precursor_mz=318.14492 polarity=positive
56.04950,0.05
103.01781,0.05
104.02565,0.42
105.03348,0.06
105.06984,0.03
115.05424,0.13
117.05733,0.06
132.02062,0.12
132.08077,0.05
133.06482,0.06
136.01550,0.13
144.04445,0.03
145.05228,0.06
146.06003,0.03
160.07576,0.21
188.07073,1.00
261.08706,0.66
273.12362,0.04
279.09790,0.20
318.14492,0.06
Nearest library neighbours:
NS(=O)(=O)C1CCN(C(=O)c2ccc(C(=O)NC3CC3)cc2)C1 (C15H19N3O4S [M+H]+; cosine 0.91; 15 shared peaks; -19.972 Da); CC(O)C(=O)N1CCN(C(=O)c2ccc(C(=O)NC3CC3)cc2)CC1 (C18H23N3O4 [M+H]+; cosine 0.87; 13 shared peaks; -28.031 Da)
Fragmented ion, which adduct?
[M+H]+
Write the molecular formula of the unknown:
C16H19N3O4
What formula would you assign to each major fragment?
261.08706 C13H13N2O4+; 188.07073 C11H10NO2+; 160.07576 C10H10NO+; 132.02062 C8H4O2+; 104.02565 C7H4O+
Diagnostic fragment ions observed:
105.03348 = benzoyl
Which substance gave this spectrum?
4-[4-(cyclopropylcarbamoyl)benzoyl]morpholine-2-carboxamide
Structure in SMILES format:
C1(C(N)=O)CN(C(=O)c2ccc(C(=O)NC3CC3)cc2)CCO1
Instrument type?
Orbitrap ID-X
CE:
stepped or merged NCE 20/30/60
